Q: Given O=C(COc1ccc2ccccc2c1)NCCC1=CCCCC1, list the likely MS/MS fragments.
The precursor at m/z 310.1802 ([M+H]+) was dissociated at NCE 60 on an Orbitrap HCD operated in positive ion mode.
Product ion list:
42.034 10 C2H4N+
55.054 4 C4H7+
67.054 100 C5H7+
81.070 8 C6H9+
109.101 23 C8H13+
129.070 44 C10H9+
144.057 4 C10H8O+
145.065 31 C10H9O+
157.065 55 C11H9O+
185.060 6 C12H9O2+
